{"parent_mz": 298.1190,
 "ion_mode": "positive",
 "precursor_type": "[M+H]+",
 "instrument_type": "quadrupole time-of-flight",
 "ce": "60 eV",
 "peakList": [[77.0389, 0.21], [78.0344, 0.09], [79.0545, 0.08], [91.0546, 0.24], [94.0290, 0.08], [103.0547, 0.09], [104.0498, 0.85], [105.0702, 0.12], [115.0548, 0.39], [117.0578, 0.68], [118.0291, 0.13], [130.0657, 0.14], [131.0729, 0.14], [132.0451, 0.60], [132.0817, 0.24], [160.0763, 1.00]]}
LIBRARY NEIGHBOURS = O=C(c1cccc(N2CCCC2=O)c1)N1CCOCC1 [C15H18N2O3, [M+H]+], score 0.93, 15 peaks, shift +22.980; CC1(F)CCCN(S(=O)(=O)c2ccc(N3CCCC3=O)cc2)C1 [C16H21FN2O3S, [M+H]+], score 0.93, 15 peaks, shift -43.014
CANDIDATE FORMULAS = C9H15N9OS (-1.0 ppm), C16H15N3O3 (+1.3 ppm), C9H21ClN5O2P (-1.4 ppm), C13H16FN3O4 (-2.6 ppm), C9H20N3O6P (+9.3 ppm); 32 CHNOPSFCl formulas within 10 ppm
FORMULA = C16H15N3O3
FRAGMENTS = 160.0763 C10H10NO+; 117.0578 C8H7N+; 104.0498 C7H6N+
SMILES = O=C(Nc1ncccc1O)c1cccc(N2CCCC2=O)c1
